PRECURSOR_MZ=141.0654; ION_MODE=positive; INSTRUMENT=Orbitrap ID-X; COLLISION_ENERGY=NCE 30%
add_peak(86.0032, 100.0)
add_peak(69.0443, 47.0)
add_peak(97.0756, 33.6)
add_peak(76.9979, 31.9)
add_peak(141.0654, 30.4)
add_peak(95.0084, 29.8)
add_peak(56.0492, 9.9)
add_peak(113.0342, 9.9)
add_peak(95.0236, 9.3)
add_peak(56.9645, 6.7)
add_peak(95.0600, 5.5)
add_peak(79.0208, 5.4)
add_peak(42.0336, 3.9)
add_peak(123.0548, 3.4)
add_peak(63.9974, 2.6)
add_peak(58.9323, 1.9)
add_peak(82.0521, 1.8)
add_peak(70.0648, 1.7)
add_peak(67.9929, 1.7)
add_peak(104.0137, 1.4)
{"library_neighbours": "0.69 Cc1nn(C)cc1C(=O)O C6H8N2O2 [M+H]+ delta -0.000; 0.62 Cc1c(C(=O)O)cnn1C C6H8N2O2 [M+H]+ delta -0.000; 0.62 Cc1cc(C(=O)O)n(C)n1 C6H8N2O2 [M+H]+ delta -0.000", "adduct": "[M+H]+", "neutral_mass": "140.0586", "candidate_formulas": "C6H8N2O2 (-3.2 ppm)", "formula": "C6H8N2O2", "fragments": "113.0342 C4H5N2O2+; 97.0756 C5H9N2+; 69.0443 C3H5N2+", "neutral_losses": "C2H4 (ethylene) to 113.0342; CO2 (carbon dioxide) to 97.0756", "smiles": "CCc1[nH]ncc1C(=O)O"}
